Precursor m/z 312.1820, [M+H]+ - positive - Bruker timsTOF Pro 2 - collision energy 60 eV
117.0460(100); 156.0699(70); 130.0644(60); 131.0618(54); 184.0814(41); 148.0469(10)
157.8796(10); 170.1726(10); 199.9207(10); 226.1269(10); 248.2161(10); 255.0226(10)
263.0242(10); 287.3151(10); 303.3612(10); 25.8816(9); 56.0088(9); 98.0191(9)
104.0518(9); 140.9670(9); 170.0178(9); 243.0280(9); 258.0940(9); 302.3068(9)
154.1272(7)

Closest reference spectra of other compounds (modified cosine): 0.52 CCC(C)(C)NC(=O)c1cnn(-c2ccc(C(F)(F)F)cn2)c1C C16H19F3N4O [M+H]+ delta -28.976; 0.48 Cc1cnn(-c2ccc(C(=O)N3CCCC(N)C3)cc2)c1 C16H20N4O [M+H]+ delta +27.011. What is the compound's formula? C17H21N5O. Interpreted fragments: 156.0699 C10H8N2+; 131.0618 C8H7N2+; 117.0460 C7H5N2+. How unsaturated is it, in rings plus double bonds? 10. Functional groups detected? amide, secondary amine, aniline nitrogen, benzene ring, piperazine. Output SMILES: Cc1ccc(Nc2cccc(C(=O)N3CCNCC3C)c2)nn1.
